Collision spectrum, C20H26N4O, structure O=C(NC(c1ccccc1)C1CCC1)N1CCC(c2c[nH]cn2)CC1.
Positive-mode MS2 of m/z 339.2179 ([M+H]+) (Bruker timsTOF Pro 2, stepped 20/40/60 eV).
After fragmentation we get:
Peak m/z, Relative intensity
81.046, 4
91.055, 41
95.061, 3
107.061, 4
108.081, 4
135.092, 20
145.102, 12
150.103, 4
152.119, 8
178.098, 100
195.125, 30
339.219, 5
Ion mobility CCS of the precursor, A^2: 180.6
